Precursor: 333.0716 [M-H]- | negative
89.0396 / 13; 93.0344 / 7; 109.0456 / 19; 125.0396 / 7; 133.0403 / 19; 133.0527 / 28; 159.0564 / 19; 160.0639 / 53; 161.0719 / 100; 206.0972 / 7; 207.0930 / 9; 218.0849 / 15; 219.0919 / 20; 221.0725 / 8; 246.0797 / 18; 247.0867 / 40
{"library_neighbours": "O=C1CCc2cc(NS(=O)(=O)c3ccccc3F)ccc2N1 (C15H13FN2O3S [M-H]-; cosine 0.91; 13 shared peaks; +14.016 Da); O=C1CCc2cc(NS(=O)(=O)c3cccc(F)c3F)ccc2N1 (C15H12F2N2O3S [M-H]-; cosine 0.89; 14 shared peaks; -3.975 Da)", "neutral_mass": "334.0787", "candidate_formulas": "C16H15FN2O3S (+0.4 ppm), C9H23N2O5PS2 (+0.8 ppm), C13H19O8P (-8.6 ppm); 97 CHNOPSFCl formulas within 10 ppm", "formula": "C16H15FN2O3S", "smiles": "Cc1ccc(S(=O)(=O)Nc2ccc3c(c2)CCC(=O)N3)c(F)c1", "instrument": "Bruker timsTOF Pro 2", "collision_energy": "60 eV", "ccs": "178.3"}
